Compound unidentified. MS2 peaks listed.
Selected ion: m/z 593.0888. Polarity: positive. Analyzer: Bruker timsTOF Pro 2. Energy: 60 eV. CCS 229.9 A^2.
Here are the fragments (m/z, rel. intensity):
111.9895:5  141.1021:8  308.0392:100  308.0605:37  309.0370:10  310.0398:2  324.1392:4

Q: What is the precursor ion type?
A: [2M+Na]+
Q: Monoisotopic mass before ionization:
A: 285.0493
Q: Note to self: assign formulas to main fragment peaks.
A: 308.0392 C12H15NNaO3S2+
Q: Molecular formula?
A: C12H15NO3S2
Q: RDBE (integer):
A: 6
Q: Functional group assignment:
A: amide; sulfone; thiophene
Q: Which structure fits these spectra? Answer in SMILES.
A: C=CCN(C(=O)c1ccsc1)C1CCS(=O)(=O)C1
Q: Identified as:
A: N-(1,1-dioxo-1lambda6-thiolan-3-yl)-N-(prop-2-en-1-yl)thiophene-3-carboxamide
